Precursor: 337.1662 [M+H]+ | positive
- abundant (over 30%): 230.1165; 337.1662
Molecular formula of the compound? C19H20N4O2
Formula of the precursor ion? C19H21N4O2+
Annotated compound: 4-{5-[(3-METHYLPHENOXY)METHYL]-1,2,4-OXADIAZOL-3-YL}-2-(PYRROLIDIN-1-YL)PYRIDINE
Tentative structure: Cc1cccc(OCc2nc(-c3ccnc(N4CCCC4)c3)no2)c1
MS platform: Orbitrap ID-X
Which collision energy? NCE 20%
